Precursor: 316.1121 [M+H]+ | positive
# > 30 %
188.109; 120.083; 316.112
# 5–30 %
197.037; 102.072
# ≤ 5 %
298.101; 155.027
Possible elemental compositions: C15H19ClFNO3 (+3.4 ppm), C8H22ClN7S2 (-5.8 ppm), C18H15F2NO2 (-7.2 ppm), C10H17ClF3N5O (-8.1 ppm), C10H22ClN3O4S (+9.1 ppm); 48 CHNOPSFCl formulas within 10 ppm
Formula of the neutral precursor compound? C15H19ClFNO3
Fragment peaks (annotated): 188.109 C9H15FNO2+; 120.083 C5H11FNO+; 102.072 C5H9FN+
To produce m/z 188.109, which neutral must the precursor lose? C6H5ClO
Groups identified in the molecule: amide; alcohol; benzene ring; pyrrolidine; aryl chloride
Predicted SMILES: O=C(CCCOc1ccccc1Cl)N1CC(F)CC1CO
Annotated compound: 4-(2-chlorophenoxy)-1-[4-fluoro-2-(hydroxymethyl)pyrrolidin-1-yl]butan-1-one
MS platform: Bruker timsTOF Pro 2
Collision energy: 20 eV
